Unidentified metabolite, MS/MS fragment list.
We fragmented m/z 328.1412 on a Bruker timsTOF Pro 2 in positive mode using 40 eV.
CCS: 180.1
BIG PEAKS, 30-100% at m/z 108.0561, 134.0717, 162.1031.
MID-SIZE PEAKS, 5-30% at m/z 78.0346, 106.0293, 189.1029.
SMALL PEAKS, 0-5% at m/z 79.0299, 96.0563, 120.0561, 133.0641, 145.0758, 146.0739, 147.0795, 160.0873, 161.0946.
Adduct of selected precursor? [M+H]+. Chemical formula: C16H17N5O3. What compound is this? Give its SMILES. c1cc(C(=O)NC2CCCN(c3ncccn3)C2)cnc1C(=O)O. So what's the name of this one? 5-{[1-(pyrimidin-2-yl)piperidin-3-yl]carbamoyl}pyridine-2-carboxylic acid.
